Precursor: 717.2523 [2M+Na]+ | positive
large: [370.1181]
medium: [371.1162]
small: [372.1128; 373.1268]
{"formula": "C17H21N3O3S", "instrument": "Bruker timsTOF Pro 2", "collision_energy": "20 eV", "ccs": "262.4"}
